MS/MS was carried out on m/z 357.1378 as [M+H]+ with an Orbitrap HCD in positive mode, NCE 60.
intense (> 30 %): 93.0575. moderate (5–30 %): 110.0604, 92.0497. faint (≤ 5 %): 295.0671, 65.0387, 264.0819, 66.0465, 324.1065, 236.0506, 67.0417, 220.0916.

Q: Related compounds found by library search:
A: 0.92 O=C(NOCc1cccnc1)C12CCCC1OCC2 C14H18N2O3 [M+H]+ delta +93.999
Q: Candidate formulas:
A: C18H20N4O2S (-0.5 ppm), C17H22ClFN2O3 (+0.6 ppm), C9H20F4N4O6 (-3.9 ppm); 39 CHNOPSFCl formulas within 5 ppm
Q: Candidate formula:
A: C18H20N4O2S
Q: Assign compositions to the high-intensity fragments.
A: 93.0575 C6H7N+, 92.0497 C6H6N+
Q: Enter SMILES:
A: CCCc1cnc2c(c1SCc1ccccn1)c(=O)n(C)c(=O)n2C
